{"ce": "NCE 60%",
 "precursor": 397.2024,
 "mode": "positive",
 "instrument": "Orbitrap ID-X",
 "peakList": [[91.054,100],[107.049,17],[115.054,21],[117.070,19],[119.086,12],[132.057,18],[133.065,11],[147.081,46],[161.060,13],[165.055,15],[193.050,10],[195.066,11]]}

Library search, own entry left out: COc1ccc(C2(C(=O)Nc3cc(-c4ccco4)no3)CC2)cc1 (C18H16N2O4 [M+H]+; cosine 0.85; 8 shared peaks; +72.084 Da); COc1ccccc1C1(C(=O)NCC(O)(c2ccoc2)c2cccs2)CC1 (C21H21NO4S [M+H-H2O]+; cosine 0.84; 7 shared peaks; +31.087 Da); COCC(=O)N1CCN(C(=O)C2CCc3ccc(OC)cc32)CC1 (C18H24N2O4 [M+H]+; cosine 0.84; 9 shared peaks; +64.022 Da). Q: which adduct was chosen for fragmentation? [M+H]+. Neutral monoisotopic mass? 396.1937. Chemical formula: C24H28O5. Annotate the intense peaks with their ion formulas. 117.070 C9H9+, 115.054 C9H7+, 91.054 C7H7+. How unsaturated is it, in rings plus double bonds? 11. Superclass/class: Phenylpropanoids and polyketides > Linear 1,3-diarylpropanoids > Chalcones and dihydrochalcones. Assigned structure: COc1ccc(C=CC(=O)c2c(OC)cc(OC)c(CC=C(C)C)c2OC)cc1. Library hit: (E)-3-(4-methoxyphenyl)-1-[2,4,6-trimethoxy-3-(3-methylbut-2-enyl)phenyl]prop-2-en-1-one.
